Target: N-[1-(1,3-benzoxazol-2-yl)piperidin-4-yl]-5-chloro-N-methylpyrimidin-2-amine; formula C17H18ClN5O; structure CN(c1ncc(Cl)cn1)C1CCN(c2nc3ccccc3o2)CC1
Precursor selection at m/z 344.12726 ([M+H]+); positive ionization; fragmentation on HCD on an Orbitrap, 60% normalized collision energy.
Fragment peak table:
55.05418 ... 2
147.05525 ... 100
173.07117 ... 22
201.10249 ... 7
